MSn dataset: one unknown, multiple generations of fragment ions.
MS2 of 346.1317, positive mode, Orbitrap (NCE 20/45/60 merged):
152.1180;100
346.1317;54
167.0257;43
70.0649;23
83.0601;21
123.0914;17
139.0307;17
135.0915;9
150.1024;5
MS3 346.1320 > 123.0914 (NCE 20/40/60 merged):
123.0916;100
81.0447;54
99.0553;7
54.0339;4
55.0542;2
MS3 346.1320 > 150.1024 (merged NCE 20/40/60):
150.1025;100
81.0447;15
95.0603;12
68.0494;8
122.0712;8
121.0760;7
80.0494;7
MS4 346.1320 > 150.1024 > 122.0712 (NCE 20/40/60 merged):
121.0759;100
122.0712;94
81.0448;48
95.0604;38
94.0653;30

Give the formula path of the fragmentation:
C18H21ClN3O2+ -(C11H10ClNO2)-> C7H11N2+
C18H21ClN3O2+ -(C10H9ClO2)-> C8H12N3+ -(C2H4)-> C6H8N3+
ADDUCT: [M+H]+
FORMULA: C18H20ClN3O2
SMILES: c1(Cl)cc2c(c(CC(=O)N3CCCC(c4ccn[nH]4)C3)c1)OCC2
